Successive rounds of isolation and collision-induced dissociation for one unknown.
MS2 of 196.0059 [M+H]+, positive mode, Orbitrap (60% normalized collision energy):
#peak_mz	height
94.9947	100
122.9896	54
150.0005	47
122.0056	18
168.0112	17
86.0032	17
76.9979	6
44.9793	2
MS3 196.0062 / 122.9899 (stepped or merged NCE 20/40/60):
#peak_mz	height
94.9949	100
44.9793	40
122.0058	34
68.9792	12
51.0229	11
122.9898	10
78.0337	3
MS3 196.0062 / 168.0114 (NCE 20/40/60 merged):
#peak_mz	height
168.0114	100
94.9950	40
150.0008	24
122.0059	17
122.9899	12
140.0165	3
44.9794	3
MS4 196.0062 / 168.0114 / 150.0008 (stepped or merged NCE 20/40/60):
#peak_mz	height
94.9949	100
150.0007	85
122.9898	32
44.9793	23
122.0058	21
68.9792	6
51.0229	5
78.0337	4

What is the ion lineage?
C8H6NO3S+, minus CO gives C7H6NO2S+, minus H2O gives C7H4NOS+
1. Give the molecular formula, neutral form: C8H5NO3S
2. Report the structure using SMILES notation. O=C(O)c1cc2ccsc2c(=O)[nH]1
